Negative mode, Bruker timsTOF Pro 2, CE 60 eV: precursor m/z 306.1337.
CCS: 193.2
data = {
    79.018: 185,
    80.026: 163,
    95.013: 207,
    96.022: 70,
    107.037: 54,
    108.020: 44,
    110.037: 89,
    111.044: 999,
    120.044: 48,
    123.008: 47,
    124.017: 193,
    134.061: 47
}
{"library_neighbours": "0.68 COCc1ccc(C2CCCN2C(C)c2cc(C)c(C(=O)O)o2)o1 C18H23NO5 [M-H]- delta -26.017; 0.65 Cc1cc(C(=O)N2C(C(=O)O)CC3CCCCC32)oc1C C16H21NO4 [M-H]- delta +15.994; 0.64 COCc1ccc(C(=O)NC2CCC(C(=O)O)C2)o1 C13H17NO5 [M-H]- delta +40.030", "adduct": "[M-H]-", "neutral_mass": "307.1420", "candidate_formulas": "C16H21NO5 (-3.2 ppm), C12H22F5NS (+5.4 ppm), C8H21F3N5O2P (+8.1 ppm), C11H21N3O7 (+9.9 ppm); 28 CHNOPSFCl formulas within 10 ppm", "formula": "C16H21NO5", "smiles": "COCc1ccc(C(=O)N2C(C(=O)O)CC3CCCCC32)o1"}
